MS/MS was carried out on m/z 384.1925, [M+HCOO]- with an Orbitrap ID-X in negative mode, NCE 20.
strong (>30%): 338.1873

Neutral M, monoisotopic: 339.1947
Candidate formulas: C20H25N3O2 (-1.1 ppm), C11H27FN7O2P (-1.4 ppm), C13H22FN9O (+3.4 ppm), C14H31Cl2N5 (-4.0 ppm); 14 CHNOPSFCl formulas within 5 ppm
Deduce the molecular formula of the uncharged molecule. C20H25N3O2
Translate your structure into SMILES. CCc1ccc(NC(=O)c2ccc(=O)n(CCN3CCCC3)c2)cc1
Proper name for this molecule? N-(4-ETHYLPHENYL)-6-OXO-1-[2-(PYRROLIDIN-1-YL)ETHYL]-1,6-DIHYDROPYRIDINE-3-CARBOXAMIDE
